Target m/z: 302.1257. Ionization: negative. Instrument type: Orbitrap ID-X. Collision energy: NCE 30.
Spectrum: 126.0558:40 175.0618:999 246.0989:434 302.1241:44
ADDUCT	[M-H]-
NEUTRAL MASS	303.1331
FORMULA	C14H17N5O3
SMILES	CCC(=O)NC(C)C(=O)Nc1cccc(-c2n[nH]c(=O)[nH]2)c1
